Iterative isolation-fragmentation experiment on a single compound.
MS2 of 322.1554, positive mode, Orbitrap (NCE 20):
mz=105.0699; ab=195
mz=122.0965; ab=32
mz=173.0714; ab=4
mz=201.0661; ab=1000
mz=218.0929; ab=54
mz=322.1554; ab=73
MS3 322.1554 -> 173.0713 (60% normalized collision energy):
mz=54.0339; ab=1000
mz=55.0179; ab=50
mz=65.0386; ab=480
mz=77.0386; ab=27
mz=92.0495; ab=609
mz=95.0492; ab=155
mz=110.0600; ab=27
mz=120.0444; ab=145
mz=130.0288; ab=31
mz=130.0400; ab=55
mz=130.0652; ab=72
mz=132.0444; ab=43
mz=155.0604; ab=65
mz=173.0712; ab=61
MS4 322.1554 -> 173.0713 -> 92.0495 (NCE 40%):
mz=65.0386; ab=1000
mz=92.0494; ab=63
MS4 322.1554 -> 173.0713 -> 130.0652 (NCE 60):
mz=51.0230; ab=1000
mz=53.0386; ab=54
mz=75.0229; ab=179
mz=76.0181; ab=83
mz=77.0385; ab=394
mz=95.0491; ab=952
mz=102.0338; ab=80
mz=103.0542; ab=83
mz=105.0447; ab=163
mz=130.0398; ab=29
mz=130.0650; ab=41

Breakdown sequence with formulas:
C19H20N3O2+ -(C9H11NO)-> C10H9N2O+ -(CHNO)-> C9H8N+
Fragmented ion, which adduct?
[M+H]+
Neutral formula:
C19H19N3O2
Which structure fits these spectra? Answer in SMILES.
CC(NC(=O)CCc1nc2ccccc2c(=O)[nH]1)c1ccccc1
